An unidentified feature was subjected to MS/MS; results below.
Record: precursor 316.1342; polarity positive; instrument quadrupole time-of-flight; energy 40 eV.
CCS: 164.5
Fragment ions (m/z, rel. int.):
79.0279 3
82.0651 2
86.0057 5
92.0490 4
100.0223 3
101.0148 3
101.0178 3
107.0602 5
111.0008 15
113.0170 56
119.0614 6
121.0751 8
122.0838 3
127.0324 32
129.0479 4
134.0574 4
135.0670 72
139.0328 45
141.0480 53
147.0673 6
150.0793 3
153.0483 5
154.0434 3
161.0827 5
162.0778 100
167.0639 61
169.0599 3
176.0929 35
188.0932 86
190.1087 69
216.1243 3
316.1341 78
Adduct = [M+H]+
Formula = C14H17N7S
Groups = aniline nitrogen, thiazole
Smiles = C1CN(c2nccs2)CCCN1c1ccc2nnc(C)n2n1
